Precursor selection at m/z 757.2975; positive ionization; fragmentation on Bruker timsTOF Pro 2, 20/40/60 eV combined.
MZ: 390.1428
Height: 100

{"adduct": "[2M+Na]+", "formula": "C20H21N3O4", "fragments": "390.1428 C20H21N3NaO4+", "rdbe": "12"}
